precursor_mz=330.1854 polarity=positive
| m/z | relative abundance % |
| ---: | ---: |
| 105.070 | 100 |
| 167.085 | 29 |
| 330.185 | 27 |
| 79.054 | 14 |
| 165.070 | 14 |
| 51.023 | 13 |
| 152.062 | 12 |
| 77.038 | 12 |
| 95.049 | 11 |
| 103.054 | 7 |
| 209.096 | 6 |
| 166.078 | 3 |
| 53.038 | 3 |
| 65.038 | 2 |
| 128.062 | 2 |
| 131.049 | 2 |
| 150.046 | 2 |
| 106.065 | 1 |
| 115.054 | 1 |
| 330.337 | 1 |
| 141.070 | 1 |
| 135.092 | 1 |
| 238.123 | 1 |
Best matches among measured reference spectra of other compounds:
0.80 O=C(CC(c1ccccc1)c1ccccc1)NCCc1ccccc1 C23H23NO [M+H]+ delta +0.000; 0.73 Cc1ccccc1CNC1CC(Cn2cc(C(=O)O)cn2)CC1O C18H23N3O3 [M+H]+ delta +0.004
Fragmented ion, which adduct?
[M+H]+
Deduce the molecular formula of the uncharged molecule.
C23H23NO
Annotated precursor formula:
C23H24NO+
Does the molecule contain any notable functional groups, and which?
amide, benzene ring
Which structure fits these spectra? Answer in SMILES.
Cc1ccc(CNC(=O)CC(c2ccccc2)c2ccccc2)cc1
Which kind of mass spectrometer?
Orbitrap ID-X, MSn scans merged into one pseudo-MS2
Which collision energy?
stepped or merged NCE 20/30/40/60
